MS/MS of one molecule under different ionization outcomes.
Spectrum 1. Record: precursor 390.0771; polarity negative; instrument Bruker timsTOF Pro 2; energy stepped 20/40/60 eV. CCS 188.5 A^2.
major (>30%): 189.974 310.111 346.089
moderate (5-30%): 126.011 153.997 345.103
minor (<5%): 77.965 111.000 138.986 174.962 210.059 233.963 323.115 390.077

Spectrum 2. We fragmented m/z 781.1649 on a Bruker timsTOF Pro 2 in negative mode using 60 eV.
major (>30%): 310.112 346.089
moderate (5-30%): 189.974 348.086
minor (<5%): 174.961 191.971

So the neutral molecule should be 391.0844 from 390.0771 as [M-H]-, 391.0861 from 781.1649 as [2M-H]-.
Formula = C16H22ClNO6S
Fragments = from the [2M-H]- precursor, 346.089 C15H21ClNO4S-, 310.112 C15H20NO4S-, 189.974 C6H5ClNO2S-
Smiles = CC(C)(CNS(=O)(=O)c1ccc(C(=O)O)c(Cl)c1)C1(O)CCOCC1
